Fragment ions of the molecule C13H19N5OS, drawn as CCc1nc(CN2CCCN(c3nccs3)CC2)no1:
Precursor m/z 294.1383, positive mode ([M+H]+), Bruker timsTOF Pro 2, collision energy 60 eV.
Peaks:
# Large (> 30 %)
153.0483 [C7H9N2S+]	113.0169 [C4H5N2S+]	111.0013 [C4H3N2S+]	100.0215
# Medium (5–30 %)
127.0322 [C5H7N2S+]	86.0060 [C3H4NS+]	125.0173 [C5H5N2S+]	141.0483 [C6H9N2S+]	70.0650 [C4H8N+]	138.0253 [C6H6N2S+]	151.0323 [C7H7N2S+]	83.9902 [C3H2NS+]	139.0328 [C6H7N2S+]	126.0369 [C6H8NS+]	68.0500 [C4H6N+]	124.0219 [C6H6NS+]
Collision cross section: 162.9
